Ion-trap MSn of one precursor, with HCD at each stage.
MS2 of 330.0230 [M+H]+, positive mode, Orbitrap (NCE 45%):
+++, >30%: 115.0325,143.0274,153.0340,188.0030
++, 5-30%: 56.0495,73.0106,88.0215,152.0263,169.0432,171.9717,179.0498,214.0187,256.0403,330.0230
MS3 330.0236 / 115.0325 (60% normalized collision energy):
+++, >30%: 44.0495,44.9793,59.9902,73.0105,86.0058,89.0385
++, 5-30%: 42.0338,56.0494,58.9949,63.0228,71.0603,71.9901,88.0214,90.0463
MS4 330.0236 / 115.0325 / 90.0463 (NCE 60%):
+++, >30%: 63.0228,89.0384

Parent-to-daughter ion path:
C13H14Cl2N3OS+, minus C9H7Cl2NO gives C4H7N2S+
- Best-fit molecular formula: C13H13Cl2N3OS
- Deduced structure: O=C1CSC(N2CCN(c3ccc(Cl)c(Cl)c3)CC2)=N1
- Identify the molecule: 2-[4-(3,4-dichlorophenyl)-1-piperazinyl]-1,3-thiazol-4(5H)-one
